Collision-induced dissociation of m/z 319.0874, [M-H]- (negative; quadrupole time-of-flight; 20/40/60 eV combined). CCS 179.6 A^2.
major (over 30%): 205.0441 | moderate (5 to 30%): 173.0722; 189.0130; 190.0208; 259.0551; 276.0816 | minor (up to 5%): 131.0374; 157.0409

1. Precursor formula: C14H15N4O3S-
2. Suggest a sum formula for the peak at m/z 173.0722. C10H9N2O-
3. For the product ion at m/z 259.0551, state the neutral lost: CH4N2O
4. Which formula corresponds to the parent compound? C14H16N4O3S
5. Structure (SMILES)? COc1cccc(-n2ccnc2SCCC(=O)NC(N)=O)c1
6. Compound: (3-{[1-(3-methoxyphenyl)-1H-imidazol-2-yl]sulfanyl}propanoyl)urea
